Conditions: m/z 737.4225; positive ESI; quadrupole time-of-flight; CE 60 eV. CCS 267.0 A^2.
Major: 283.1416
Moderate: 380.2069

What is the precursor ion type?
[2M+Na]+
Candidate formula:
C19H27N5O2
Propose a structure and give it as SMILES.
C1(O)(Cc2nncn2C)CCCN(CC(=O)N(C)Cc2ccccc2)C1
